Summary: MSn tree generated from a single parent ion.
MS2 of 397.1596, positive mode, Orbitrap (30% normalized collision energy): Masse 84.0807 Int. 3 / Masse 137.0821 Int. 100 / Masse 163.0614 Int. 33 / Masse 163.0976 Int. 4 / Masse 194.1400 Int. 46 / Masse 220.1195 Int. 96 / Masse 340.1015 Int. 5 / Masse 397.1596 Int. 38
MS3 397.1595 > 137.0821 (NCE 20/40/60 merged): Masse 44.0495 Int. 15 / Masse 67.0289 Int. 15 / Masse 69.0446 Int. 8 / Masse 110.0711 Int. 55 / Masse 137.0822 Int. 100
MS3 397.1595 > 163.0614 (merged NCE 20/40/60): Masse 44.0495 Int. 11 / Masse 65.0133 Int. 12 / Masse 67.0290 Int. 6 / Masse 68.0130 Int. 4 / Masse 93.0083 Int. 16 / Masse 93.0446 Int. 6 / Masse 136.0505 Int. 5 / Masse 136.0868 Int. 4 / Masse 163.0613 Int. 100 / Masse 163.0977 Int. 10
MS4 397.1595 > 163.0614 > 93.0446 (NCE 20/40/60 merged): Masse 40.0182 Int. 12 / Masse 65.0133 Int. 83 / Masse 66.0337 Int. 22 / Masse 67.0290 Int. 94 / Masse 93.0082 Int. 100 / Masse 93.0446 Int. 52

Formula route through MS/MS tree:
C17H20F3N6O2+ -(C11H11F3N2O2)-> C6H9N4+
C17H20F3N6O2+ -(C10H13F3N2O)-> C7H7N4O+
Adduct	[M+H]+
Formula	C17H19F3N6O2
Smiles	CN1CCN(c2cc(NC(=O)Nc3ccc(OC(F)(F)F)cc3)ncn2)CC1
